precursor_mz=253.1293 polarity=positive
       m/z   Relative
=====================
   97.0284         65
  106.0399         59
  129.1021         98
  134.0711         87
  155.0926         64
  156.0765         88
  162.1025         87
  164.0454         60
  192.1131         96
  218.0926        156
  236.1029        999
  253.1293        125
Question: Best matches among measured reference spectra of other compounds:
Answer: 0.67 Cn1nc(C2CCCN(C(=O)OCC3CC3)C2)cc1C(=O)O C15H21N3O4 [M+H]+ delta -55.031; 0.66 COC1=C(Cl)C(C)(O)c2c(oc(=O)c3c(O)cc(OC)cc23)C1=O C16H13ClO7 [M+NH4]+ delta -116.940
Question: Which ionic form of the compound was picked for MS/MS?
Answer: [M+H]+
Question: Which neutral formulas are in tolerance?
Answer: C9H18F2N4S (0.0 ppm), C11H16N4O3 (-0.9 ppm), C11H24O2S2 (+1.0 ppm), C6H17ClN8O (+2.5 ppm), C10H20O7 (+4.4 ppm)
Question: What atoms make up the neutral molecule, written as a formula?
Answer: C11H16N4O3
Question: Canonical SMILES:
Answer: CCn1cc(NC(=O)C2CCOC2)c(C(N)=O)n1
Question: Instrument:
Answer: Orbitrap ID-X, MSn scans merged into one pseudo-MS2
Question: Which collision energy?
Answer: merged NCE 15/20/40/60
